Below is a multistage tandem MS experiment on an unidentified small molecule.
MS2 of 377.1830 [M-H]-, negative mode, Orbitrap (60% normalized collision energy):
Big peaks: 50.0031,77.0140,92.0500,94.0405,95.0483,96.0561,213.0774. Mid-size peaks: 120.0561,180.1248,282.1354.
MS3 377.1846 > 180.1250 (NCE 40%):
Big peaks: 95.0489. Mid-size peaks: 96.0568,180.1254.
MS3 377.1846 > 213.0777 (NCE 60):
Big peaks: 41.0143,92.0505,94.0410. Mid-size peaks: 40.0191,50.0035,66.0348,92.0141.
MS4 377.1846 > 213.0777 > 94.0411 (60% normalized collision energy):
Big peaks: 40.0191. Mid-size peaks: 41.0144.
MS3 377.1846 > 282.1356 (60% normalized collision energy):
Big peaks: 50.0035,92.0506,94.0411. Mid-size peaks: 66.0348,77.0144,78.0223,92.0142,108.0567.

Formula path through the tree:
C19H21N8O- -(C11H7N3O)-> C8H14N5-
C19H21N8O- -(C8H12N4)-> C11H9N4O- -(C7H5NO)-> C4H4N3-
C19H21N8O- -(C4H5N3)-> C15H16N5O-
{"formula": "C19H22N8O", "smiles": "Cc1nc(CN2CCN(c3ccc(C(=O)Nc4ccccc4)nn3)CC2)n[nH]1"}
